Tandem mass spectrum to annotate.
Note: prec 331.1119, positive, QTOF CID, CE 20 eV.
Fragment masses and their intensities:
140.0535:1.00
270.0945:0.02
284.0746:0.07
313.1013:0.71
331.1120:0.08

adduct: [M+H]+
formula: C17H18N2O3S
smiles: CC(C)c1csc(CNC(=O)c2oc3ccccc3c2CO)n1
